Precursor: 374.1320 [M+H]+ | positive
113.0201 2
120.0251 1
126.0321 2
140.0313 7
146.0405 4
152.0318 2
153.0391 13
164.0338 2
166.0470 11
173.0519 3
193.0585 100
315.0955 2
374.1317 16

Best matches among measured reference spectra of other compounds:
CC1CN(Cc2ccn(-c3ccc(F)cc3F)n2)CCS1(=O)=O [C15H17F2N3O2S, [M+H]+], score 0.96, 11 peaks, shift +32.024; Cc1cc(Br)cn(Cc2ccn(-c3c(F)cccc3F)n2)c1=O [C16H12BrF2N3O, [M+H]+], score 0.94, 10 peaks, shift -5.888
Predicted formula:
C19H17F2N3O3
Assigned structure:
C(=O)(COc1cccc(OCc2ccn(-c3ccc(F)cc3F)n2)c1)NC
Record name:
2-(3-{[1-(2,4-difluorophenyl)-1H-pyrazol-3-yl]methoxy}phenoxy)-N-methylacetamide
Instrument:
Bruker timsTOF Pro 2
Collision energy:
20/40/60 eV combined
Collision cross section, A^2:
176.4
